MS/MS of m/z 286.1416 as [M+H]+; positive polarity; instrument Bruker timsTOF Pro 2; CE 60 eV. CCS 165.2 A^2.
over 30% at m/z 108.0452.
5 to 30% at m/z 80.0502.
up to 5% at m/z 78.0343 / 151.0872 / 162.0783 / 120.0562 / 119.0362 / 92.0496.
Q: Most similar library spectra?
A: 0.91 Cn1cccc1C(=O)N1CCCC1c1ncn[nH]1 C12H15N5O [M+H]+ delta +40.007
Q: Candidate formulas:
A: C15H18F3NO (+1.0 ppm), C13H15N7O (+1.8 ppm), C11H20N5O2P (-4.0 ppm), C8H15F4N7 (+6.4 ppm), C15H21F2NS (-6.9 ppm); 25 CHNOPSFCl formulas within 10 ppm
Q: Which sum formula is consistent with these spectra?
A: C13H15N7O
Q: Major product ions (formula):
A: 108.0452 C6H6NO+; 80.0502 C5H6N+
Q: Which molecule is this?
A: 1-methyl-N-[2-({1H-pyrazolo[4,3-d]pyrimidin-5-yl}amino)ethyl]-1H-pyrrole-2-carboxamide
Q: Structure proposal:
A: Cn1cccc1C(=O)NCCNc1ncc2[nH]ncc2n1
